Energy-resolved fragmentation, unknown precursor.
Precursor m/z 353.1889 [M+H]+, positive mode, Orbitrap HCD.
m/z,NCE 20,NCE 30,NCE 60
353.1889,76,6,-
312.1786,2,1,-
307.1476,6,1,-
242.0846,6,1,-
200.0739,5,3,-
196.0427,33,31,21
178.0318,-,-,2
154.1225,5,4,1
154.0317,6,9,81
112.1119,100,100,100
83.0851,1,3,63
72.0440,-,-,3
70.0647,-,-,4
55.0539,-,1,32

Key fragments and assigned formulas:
196.0427 C9H10NO2S+, 154.0317 C7H8NOS+, 112.1119 C7H14N+, 83.0851 C6H11+, 55.0539 C4H7+
Which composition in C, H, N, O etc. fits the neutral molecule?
C18H28N2O3S
Proposed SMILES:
CCOC(=O)c1cc(CC)sc1NC(=O)CCNC1CCCCC1
